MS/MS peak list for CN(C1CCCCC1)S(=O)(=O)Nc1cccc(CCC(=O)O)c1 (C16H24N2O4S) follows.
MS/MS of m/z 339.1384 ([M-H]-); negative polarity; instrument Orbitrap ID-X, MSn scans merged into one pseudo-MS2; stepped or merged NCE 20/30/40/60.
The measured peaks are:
{63.962, 4} "O2S-"
{79.957, 13} "O3S-"
{118.066, 28} "C8H8N-"
{133.053, 4}
{134.061, 16} "C8H8NO-"
{146.061, 100} "C9H8NO-"
{162.056, 23} "C9H8NO2-"
{226.018, 87} "C9H8NO4S-"
{339.138, 6} "C16H23N2O4S-"
